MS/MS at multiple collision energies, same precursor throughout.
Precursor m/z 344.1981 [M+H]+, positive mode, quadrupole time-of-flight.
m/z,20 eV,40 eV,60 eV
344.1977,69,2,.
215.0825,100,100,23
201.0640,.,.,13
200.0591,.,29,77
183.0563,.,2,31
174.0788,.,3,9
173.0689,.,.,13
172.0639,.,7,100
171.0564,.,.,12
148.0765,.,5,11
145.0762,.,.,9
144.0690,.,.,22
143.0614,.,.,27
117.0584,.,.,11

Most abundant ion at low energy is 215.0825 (C12H11N2O2+); at high energy it is 172.0639 (C10H8N2O+).
{"fragments": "215.0825 C12H11N2O2+, 200.0591 C11H8N2O2+, 183.0563 C11H7N2O+, 172.0639 C10H8N2O+, 171.0564 C10H7N2O+, 144.0690 C9H8N2+, 143.0614 C9H7N2+", "formula": "C19H25N3O3", "smiles": "COc1ccccc1-n1ncc(C(=O)NC(CO)C2CCCC2)c1C", "name": "N-(1-cyclopentyl-2-hydroxyethyl)-1-(2-methoxyphenyl)-5-methyl-1H-pyrazole-4-carboxamide"}
